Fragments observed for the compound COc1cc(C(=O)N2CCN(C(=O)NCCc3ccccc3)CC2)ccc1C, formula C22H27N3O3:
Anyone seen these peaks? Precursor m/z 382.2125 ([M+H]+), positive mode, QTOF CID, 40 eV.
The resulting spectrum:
m/z 149.061=100% = C9H9O2+, 121.065=13% = C8H9O+, 91.054=9% = C7H7+
